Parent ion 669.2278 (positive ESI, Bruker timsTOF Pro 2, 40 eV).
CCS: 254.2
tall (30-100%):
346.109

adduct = [2M+Na]+
neutral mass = 323.1191
formula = C16H21NO4S
precursor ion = C32H42N2NaO8S2+
fragments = 346.109 C16H21NNaO4S+
rdbe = 7
